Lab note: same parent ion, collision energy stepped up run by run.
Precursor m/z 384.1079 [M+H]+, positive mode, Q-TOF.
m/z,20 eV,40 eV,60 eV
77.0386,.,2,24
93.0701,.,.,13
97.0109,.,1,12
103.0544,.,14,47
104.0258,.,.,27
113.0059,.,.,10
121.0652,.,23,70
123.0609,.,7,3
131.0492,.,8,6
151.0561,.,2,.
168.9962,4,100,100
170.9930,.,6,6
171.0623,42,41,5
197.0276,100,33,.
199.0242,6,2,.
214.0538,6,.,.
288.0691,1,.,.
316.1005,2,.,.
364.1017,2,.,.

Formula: C18H19F2NO4S
Smiles: CCS(=O)(=O)c1ccccc1C(=O)NC(C)c1cccc(OC(F)F)c1
